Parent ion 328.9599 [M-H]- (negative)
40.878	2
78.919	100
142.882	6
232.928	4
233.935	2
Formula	C11H11BrN2O3S
Fragments	232.928 C7H6BrO2S-, 78.919 Br-
Diagnostic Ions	78.919 = bromide
Smiles	c1c(C)ccc(Br)c1S(=O)(=O)Nc1cc(C)on1
Instrument	Bruker timsTOF Pro 2
Collision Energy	40 eV
Ccs	162.3
